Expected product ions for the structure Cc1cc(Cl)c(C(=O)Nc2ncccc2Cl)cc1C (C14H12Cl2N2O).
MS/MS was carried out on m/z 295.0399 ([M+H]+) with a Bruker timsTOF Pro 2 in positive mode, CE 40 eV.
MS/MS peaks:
abundant, above 30% of base peak | 167.0266 [C9H8ClO+]
less abundant, 5-30% | 103.0546 [C8H7+] / 139.0314 [C8H8Cl+]
low abundance, below 5% | 77.0395 [C6H5+] / 104.0619 [C8H8+] / 111.9956 [C5H3ClN+]
